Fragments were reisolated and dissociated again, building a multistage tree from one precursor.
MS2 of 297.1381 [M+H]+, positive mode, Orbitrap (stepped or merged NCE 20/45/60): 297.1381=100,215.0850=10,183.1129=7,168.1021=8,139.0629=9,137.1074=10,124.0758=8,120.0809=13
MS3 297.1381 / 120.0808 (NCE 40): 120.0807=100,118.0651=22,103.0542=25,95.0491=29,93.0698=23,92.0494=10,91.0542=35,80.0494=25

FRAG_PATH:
C13H21N4O2S+, minus C5H11N3O2S gives C8H10N+
{"formula": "C13H20N4O2S", "smiles": "CCc1nsc(N2CCC3(CC2)CC(O)CNC3=O)n1"}
